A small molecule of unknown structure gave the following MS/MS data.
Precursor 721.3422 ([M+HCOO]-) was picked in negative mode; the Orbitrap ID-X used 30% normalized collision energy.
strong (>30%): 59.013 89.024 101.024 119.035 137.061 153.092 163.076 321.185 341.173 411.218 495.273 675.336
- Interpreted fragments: 675.336 C36H51O12-; 341.173 C21H25O4-; 137.061 C8H9O2-
- Telltale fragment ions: 59.013 = acetate or sugar cross-ring ion
- Predicted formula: C36H52O12
- Structural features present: ketone; alcohol; glycoside; steroid-type tetracycle
- Name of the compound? Cucurbitacine I glucoside
- In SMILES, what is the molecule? CC(C)(O)C=CC(=O)C(C)(O)C1C(O)CC2(C)C3CC=C4C(C=C(OC5OC(CO)C(O)C(O)C5O)C(=O)C4(C)C)C3(C)C(=O)CC12C
- Identify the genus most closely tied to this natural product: Citrullus
